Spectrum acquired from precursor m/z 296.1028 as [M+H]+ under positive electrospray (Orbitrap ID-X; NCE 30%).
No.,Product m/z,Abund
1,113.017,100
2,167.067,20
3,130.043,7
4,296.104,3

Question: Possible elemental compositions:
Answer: C14H15F2N3S (+0.2 ppm), C9H18F4NO3P (-1.8 ppm), C11H22ClN3S2 (+3.9 ppm), C13H14FN3O4 (-4.4 ppm); 19 CHNOPSFCl formulas within 5 ppm
Question: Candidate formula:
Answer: C14H15F2N3S
Question: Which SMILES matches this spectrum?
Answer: NCc1c[nH]c(=S)n1C1CCc2c(F)cc(F)cc2C1
Question: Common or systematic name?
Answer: Nepicastat
